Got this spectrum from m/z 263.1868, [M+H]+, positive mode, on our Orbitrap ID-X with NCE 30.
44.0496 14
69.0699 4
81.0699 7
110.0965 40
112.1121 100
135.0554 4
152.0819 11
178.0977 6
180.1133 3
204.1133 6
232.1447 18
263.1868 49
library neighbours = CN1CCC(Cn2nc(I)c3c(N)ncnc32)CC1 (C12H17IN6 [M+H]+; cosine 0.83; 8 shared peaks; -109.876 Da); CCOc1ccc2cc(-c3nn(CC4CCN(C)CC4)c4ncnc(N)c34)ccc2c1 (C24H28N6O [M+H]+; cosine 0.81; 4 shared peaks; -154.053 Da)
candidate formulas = C14H22N4O (+0.6 ppm), C14H30S2 (+2.4 ppm), C11H23FN4O2 (-3.7 ppm)
formula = C14H22N4O
precursor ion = C14H23N4O+
smiles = CC1CC(NC(=O)c2ccnc(CN)c2)CCN1C
